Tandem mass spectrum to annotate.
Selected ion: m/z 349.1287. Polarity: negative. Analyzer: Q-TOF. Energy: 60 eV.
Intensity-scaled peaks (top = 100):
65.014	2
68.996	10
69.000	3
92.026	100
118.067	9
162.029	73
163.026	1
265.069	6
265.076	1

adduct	[M-H]-
formula	C17H17F3N4O
groups	amide; aniline nitrogen; benzene ring; pyrimidine; trifluoromethyl
smiles	CC(Nc1nccc(C(F)(F)F)n1)c1ccc(NC(=O)C2CC2)cc1
name	N-[4-(1-{[4-(trifluoromethyl)pyrimidin-2-yl]amino}ethyl)phenyl]cyclopropanecarboxamide
